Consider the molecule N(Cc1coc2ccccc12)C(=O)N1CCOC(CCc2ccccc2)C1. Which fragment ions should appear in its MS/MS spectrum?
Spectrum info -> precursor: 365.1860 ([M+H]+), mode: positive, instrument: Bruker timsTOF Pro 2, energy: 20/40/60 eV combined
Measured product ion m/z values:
365.186 | 0.09 (C22H25N2O3+) / 247.145 | 0.08 (C14H19N2O2+) / 218.118 | 0.63 (C13H16NO2+) / 192.139 | 0.52 (C12H18NO+) / 131.086 | 1.00 (C10H11+) / 131.050 | 0.37 (C9H7O+) / 129.070 | 0.08 (C10H9+) / 116.062 | 0.06 (C9H8+) / 105.070 | 0.05 (C8H9+) / 103.055 | 0.09 (C8H7+) / 91.055 | 0.29 (C7H7+) / 77.039 | 0.04 (C6H5+)
CCS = 183.6
